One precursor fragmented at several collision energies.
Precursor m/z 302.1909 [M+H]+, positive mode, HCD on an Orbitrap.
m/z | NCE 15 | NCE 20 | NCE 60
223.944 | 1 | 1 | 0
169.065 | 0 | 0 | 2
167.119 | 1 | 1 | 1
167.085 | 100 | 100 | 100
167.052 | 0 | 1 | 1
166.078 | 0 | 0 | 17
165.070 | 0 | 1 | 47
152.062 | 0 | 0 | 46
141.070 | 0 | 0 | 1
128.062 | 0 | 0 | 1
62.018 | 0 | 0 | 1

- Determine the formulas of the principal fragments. 167.085 C13H11+, 166.078 C13H10+, 165.070 C13H9+
- Give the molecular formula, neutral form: C22H23N
- Elucidated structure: CC(Cc1ccccc1)NC(c1ccccc1)c1ccccc1
- Name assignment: N-Benzhydryl-alpha-methylphenethylamine
